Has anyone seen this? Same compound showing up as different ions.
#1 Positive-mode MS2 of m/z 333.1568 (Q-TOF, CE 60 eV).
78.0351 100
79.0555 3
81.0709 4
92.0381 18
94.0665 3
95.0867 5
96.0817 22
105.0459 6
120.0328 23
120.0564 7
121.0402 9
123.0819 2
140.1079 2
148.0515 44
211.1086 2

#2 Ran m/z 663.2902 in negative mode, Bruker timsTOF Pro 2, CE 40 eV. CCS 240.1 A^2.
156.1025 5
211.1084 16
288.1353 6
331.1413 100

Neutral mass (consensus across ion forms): 332.1495 from 333.1568 as [M+H]+; 332.1487 from 663.2902 as [2M-H]-
Q: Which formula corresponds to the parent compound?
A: C16H20N4O4
Q: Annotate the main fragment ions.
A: from the [2M-H]- precursor, 331.1413 C16H19N4O4-, 156.1025 C8H14NO2-
Q: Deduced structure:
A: O=C(O)CCC1CCCN(C(=O)Cn2nc3ccccn3c2=O)C1
Q: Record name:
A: 3-[1-(2-{3-oxo-2H,3H-[1,2,4]triazolo[4,3-a]pyridin-2-yl}acetyl)piperidin-3-yl]propanoic acid
